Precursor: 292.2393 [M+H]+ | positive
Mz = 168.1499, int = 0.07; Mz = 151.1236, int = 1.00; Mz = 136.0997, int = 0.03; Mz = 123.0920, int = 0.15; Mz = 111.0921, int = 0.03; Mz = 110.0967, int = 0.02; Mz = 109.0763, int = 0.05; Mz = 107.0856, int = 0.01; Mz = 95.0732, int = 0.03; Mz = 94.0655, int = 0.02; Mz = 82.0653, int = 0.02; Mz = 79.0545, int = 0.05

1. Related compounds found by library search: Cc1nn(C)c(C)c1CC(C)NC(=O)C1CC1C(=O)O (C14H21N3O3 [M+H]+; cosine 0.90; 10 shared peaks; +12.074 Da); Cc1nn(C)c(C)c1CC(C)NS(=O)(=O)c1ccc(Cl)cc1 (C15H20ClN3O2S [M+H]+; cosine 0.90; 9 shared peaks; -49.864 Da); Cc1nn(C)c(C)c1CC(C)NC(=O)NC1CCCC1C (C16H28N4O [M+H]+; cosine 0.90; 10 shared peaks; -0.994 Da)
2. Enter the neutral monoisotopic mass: 291.2311
3. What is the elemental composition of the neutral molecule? C17H29N3O
4. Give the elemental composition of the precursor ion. C17H30N3O+
5. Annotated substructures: amide, pyrazole
6. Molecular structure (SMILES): c1(CC(C)NC(=O)CCC2CCCC2)c(C)nn(C)c1C
7. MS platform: Bruker timsTOF Pro 2
8. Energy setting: 40 eV
9. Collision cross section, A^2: 174.4
